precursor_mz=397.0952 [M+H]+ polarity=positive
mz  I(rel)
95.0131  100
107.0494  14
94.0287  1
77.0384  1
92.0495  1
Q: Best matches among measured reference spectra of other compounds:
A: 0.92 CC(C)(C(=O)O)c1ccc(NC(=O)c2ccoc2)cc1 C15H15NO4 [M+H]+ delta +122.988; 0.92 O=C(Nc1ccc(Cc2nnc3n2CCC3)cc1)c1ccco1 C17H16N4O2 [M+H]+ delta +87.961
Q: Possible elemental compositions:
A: C21H17ClN2O4 (+0.6 ppm), C14H14ClFN8O3 (+4.5 ppm), C12H24ClF2N2O4PS (+7.1 ppm); 216 CHNOPSFCl formulas within 10 ppm
Q: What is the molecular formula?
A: C21H17ClN2O4
Q: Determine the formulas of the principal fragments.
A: 107.0494 C7H7O+, 95.0131 C5H3O2+
Q: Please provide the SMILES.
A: O=C(Nc1ccc(CNC(=O)C2Cc3cc(Cl)ccc3O2)cc1)c1ccco1
Q: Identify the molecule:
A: 5-chloro-N-{[4-(furan-2-amido)phenyl]methyl}-2,3-dihydro-1-benzofuran-2-carboxamide
Q: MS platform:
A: Bruker timsTOF Pro 2
Q: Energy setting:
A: 60 eV
Q: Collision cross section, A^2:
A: 189.0
